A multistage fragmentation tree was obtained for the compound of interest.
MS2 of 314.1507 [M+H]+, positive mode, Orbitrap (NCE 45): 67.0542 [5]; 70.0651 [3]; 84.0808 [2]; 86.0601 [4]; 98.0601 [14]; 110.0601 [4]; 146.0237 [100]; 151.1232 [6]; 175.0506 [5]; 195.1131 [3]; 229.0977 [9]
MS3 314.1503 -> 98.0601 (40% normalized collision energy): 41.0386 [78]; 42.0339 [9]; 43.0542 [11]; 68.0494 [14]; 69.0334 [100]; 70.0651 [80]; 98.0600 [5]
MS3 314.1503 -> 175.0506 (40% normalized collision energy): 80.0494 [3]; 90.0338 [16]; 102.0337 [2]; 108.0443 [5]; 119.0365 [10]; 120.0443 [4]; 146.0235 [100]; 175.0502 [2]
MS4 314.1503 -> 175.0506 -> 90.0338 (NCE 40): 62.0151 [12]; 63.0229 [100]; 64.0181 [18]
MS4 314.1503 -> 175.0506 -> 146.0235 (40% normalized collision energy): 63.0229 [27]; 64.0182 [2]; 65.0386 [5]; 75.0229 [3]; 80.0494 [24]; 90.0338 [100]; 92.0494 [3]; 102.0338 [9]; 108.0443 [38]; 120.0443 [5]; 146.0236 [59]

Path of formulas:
C17H20N3O3+ -(C12H12N2O2)-> C5H8NO+
C17H20N3O3+ -(C8H13NO)-> C9H7N2O2+ -(C3H3NO2)-> C6H4N+
C17H20N3O3+ -(C8H13NO)-> C9H7N2O2+ -(CH3N)-> C8H4NO2+
1. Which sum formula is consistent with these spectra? C17H19N3O3
2. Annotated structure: O=C(c1cc2ncccc2o1)N1CCCC(N2CCCC2=O)C1
